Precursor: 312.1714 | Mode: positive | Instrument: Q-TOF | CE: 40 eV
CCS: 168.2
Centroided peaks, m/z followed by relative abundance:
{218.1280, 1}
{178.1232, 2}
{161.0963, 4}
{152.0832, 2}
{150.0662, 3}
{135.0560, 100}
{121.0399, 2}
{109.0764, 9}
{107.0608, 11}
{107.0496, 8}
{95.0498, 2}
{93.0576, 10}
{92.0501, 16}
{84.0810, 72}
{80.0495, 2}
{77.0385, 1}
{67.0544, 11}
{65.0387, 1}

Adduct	[M+H]+
Formula	C18H21N3O2
Name	3-(2-phenoxycyclopentyl)-1-[(pyridin-3-yl)methyl]urea
Smiles	O=C(NCc1cccnc1)NC1CCCC1Oc1ccccc1
